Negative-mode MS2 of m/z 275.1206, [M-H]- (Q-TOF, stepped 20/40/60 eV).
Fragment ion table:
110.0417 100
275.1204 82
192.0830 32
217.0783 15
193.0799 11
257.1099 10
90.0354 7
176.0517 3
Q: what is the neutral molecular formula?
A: C15H17FN2O2
Q: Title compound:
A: N-cyclopropyl-5-fluoro-2-(2-methylcyclopropaneamido)benzamide
Q: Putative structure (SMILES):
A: CC1CC1C(=O)Nc1ccc(F)cc1C(=O)NC1CC1
